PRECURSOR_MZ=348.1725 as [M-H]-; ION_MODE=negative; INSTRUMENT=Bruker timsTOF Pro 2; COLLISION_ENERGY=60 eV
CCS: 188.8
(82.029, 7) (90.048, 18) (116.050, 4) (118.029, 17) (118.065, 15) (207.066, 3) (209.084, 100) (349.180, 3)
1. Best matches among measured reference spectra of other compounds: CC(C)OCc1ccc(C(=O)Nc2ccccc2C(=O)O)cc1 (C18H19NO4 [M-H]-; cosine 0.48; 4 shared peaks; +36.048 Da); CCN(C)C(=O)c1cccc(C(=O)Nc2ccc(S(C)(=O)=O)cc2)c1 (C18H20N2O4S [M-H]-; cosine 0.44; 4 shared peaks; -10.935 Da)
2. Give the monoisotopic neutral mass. 349.1790
3. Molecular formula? C21H23N3O2
4. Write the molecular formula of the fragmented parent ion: C21H22N3O2-
5. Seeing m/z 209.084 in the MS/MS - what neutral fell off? C7H11N2O
6. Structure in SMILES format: O=C(Nc1ccccc1)c1cccc(CN2CCC3C(=O)NCC3C2)c1
